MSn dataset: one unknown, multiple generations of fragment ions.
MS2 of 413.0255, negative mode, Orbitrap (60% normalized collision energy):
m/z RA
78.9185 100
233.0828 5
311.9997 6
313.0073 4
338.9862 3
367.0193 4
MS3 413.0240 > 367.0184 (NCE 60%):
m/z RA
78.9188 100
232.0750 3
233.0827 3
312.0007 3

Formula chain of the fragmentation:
C18H14BrN4O3- -(CH2O2)-> C17H12BrN4O-
Ion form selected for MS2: [M+HCOO]-
What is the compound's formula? C17H13BrN4O
NP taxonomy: Alkaloids; Anthranilic acid alkaloids; Acridone alkaloids
Which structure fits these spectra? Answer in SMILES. C=CC(=O)Nc1ccc2ncnc(Nc3cccc(Br)c3)c2c1
What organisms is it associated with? Homo sapiens
